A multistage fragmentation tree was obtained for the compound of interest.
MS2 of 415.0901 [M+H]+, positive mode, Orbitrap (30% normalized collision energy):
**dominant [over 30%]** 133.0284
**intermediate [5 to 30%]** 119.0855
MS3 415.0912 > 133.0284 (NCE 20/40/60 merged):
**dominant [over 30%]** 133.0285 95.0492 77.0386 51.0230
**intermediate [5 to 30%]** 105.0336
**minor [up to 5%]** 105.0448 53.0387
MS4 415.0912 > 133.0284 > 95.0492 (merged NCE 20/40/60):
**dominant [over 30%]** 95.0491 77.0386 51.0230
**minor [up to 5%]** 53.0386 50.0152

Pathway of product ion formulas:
C21H14F3N2O4+ -(C13H9F3N2O2)-> C8H5O2+
formula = C21H13F3N2O4
class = Benzofurans / Benzofuranones
name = Talniflumate
smiles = O=C1OC(OC(=O)c2cccnc2Nc2cccc(C(F)(F)F)c2)c2ccccc21
